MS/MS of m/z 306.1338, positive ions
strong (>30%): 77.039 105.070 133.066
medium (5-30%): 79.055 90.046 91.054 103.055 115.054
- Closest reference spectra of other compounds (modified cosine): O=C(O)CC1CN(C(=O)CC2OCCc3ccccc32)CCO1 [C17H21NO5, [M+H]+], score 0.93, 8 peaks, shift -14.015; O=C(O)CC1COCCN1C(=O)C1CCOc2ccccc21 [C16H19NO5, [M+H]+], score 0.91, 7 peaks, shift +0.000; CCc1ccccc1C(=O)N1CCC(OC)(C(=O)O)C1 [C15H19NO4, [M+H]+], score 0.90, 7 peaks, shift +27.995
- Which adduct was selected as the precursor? [M+H]+
- Give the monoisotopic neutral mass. 305.1263
- Which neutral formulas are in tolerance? C16H19NO5 (+0.7 ppm), C9H16F5N5O (-3.2 ppm), C9H22ClF2N5S (+4.2 ppm), C9H16FN7O4 (+5.7 ppm), C11H23Cl2F2N3 (+9.2 ppm); 30 CHNOPSFCl formulas within 10 ppm
- Suggest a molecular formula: C16H19NO5
- Assign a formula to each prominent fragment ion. 133.066 C9H9O+, 115.054 C9H7+, 105.070 C8H9+, 103.055 C8H7+, 91.054 C7H7+, 90.046 C7H6+, 79.055 C6H7+, 77.039 C6H5+
- Hallmark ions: 91.054 = benzyl/tropylium; 77.039 = phenyl
- Structure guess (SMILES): O=C(NC1CCOc2ccccc21)C1=CC(O)C(O)C(O)C1
- Instrument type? Bruker timsTOF Pro 2
- CE: 60 eV
- Collision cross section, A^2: 252.2
